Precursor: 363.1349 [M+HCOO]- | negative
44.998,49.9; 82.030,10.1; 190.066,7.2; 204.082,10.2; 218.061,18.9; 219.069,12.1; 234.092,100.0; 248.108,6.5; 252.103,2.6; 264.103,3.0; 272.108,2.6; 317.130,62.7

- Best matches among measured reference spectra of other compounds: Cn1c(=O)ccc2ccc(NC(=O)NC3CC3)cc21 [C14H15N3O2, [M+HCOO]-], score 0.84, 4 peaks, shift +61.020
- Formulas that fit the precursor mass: C20H18N2O2 (-0.4 ppm), C12H22N4O4S (+1.6 ppm), C15H19ClN6 (+2.3 ppm), C15H21F3N2S (-3.3 ppm); 22 CHNOPSFCl formulas within 5 ppm
- From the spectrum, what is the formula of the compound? C20H18N2O2
- Annotated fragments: 317.130 C20H17N2O2-; 264.103 C17H14NO2-; 234.092 C16H12NO-; 219.069 C15H9NO-; 218.061 C15H8NO-; 204.082 C15H10N-; 190.066 C14H8N-; 82.030 C4H4NO-
- Proposed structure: COc1cccc(-c2cc(C(=O)NC3CC3)c3ccccc3n2)c1
- Which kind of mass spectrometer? Orbitrap ID-X, MSn scans merged into one pseudo-MS2
- CE: stepped or merged NCE 15/20/40/60
